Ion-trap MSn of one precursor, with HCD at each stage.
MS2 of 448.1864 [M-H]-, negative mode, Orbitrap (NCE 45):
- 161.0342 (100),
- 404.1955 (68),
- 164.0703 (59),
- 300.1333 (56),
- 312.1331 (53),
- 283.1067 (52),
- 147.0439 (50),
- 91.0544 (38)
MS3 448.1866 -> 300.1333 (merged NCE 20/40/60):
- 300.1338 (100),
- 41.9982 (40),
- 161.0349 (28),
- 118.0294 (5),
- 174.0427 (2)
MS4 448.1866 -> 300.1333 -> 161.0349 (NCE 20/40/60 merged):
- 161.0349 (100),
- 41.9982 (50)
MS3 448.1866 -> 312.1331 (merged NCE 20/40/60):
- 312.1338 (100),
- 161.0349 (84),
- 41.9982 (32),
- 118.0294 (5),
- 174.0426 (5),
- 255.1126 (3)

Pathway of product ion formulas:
C25H26N3O5- -(C9H8O2)-> C16H18N3O3- -(C8H13NO)-> C8H5N2O2-
C25H26N3O5- -(C8H8O2)-> C17H18N3O3-
So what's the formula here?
C25H27N3O5
Suggested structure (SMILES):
O=C(NC(Cc1ccccc1)C(=O)O)C1CCC(Cn2c(=O)[nH]c3ccccc3c2=O)CC1
